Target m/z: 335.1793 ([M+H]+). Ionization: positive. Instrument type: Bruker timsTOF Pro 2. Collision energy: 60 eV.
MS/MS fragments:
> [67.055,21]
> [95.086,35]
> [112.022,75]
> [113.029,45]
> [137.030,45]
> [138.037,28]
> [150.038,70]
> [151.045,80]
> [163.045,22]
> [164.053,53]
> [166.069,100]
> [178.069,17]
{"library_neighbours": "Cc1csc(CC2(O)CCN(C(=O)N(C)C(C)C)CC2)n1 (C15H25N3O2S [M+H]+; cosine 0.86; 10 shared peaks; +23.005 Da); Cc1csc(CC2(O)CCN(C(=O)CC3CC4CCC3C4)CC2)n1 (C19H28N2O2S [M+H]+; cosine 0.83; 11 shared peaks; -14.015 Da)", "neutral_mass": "334.1715", "formula": "C18H26N2O2S", "precursor_ion": "C18H27N2O2S+", "smiles": "Cc1csc(CC2(O)CCN(C(=O)C(C3CC3)C3CC3)CC2)n1"}
